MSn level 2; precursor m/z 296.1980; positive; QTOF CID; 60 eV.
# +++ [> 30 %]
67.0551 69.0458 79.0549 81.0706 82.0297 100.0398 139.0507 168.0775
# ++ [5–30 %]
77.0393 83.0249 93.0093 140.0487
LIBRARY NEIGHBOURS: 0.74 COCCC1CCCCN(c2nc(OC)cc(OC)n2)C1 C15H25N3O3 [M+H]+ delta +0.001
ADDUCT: [M+H]+
CANDIDATE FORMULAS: C15H25N3O3 (+3.8 ppm), C13H27F2N3S (+4.6 ppm), C10H23F2N7O (-8.4 ppm), C15H28ClF2N (+9.8 ppm); 15 CHNOPSFCl formulas within 10 ppm
FORMULA: C15H25N3O3
SMILES: C1CC(OC)CCC1CCNc1nc(OC)cc(OC)n1
NAME: 4,6-dimethoxy-N-[2-(4-methoxycyclohexyl)ethyl]pyrimidin-2-amine
